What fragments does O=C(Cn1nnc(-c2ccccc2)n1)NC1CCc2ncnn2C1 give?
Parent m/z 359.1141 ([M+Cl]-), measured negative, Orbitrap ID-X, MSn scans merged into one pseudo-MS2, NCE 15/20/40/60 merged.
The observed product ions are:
89.0396/5
102.0348/29
104.0505/4
117.0457/12
145.0519/12 (C7H5N4-)
159.0673/7 (C8H7N4-)
323.1375/100 (C15H15N8O-)
